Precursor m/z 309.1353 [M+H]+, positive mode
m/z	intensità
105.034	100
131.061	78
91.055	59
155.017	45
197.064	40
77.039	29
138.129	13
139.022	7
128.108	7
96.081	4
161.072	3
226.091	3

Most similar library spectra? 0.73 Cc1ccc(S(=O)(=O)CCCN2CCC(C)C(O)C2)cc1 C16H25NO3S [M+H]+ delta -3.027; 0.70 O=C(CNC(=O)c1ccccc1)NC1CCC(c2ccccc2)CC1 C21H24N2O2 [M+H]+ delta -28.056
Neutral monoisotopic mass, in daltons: 308.1273
Empirical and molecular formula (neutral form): C17H16N4O2
Product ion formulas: 131.061 C8H7N2+, 105.034 C7H5O+, 77.039 C6H5+
Can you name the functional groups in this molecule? amide, benzene ring, imidazole
Can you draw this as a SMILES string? O=C(CNC(=O)c1ccccc1)NCc1nc2ccccc2[nH]1
Best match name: N-[(1H-1,3-benzodiazol-2-yl)methyl]-2-(phenylformamido)acetamide
MS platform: Bruker timsTOF Pro 2
Energy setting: 40 eV
CCS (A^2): 171.9
